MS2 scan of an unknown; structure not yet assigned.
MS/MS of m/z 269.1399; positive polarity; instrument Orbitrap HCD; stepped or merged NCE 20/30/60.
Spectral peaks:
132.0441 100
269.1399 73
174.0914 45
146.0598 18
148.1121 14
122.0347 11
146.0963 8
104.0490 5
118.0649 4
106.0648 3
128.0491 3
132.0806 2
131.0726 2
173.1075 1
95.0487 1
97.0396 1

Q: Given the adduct [M+H]+, what is the neutral mass? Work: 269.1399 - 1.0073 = 268.1326 Da.
How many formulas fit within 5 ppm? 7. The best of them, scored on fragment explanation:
C7H18ClFN8 -0.3 ppm, 73%
C15H16N4O +0.8 ppm, 100%
C12H17FN4O2 -3.5 ppm, 99%
Fragments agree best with C15H16N4O, which has 10 rings plus double bonds and a +0.8 ppm error.
With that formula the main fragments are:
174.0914 C11H12NO+, loss of C4H5N3
148.1121 C10H14N+, loss of C5H3N3O
146.0963 C10H12N+, loss of C5H5N3O
146.0598 C9H8NO+, loss of C6H9N3
132.0441 C8H6NO+, loss of C7H11N3
122.0347 C5H4N3O+, loss of C10H13N
118.0649 C8H8N+, loss of C7H9N3O
106.0648 C7H8N+, loss of C8H9N3O
104.0490 C7H6N+, loss of C8H11N3O
The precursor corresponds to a C15H16N4O species with structure O=C(Nc1cccnn1)N1CCCCc2ccccc21.
